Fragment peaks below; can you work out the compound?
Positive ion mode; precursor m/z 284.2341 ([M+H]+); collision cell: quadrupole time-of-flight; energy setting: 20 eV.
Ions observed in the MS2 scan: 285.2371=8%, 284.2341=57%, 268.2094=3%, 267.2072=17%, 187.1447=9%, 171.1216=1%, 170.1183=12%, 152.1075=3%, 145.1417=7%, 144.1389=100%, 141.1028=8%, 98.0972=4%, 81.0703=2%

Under [M+H]+, neutral M equals 284.2341 - 1.0073 = 283.2268 Da.
The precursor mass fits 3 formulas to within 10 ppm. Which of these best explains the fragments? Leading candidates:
C15H29N3O2 +3.0 ppm, 89%
C8H26FN9O +8.4 ppm, 60%
C10H27F2N7 -9.8 ppm, 0%
The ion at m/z 170.1183 discriminates the candidates: C15H29N3O2 gives C9H16NO2+, while C8H26FN9O offers no subformula.
Formula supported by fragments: C15H29N3O2, +3.0 ppm, RDBE 3.
How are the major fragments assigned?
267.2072 C15H27N2O2+, loss of ammonia (H3N)
187.1447 C9H19N2O2+, loss of C6H11N
170.1183 C9H16NO2+, loss of C6H14N2
152.1075 C9H14NO+, loss of C6H16N2O
144.1389 C8H18NO+, loss of C7H12N2O
141.1028 C7H13N2O+, loss of C8H17NO
98.0972 C6H12N+, loss of C9H18N2O2
Annotation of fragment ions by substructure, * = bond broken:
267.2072 *CC1CCC(NC(=O)N2CCCC(CCO)CC2)C1
187.1447 *NC(=O)N1CCCC(CCO)CC1
170.1183 *C(=O)N1CCCC(CCO)CC1
152.1075 *CCC1CCCN(C(*)=O)CC1
Top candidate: N-[3-(aminomethyl)cyclopentyl]-4-(2-hydroxyethyl)azepane-1-carboxamide, C15H29N3O2, SMILES NCC1CCC(NC(=O)N2CCCC(CCO)CC2)C1
